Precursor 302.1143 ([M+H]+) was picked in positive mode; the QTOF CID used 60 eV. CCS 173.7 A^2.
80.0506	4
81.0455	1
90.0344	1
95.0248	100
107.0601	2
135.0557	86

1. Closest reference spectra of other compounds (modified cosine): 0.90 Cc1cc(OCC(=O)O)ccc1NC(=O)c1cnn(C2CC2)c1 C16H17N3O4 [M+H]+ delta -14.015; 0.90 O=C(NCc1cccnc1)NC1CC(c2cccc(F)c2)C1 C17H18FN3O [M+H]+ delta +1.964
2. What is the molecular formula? C15H15N3O4
3. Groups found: carboxylic acid; amide; benzene ring; pyrazole
4. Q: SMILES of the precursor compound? O=C(O)COc1cccc(NC(=O)c2cnn(C3CC3)c2)c1
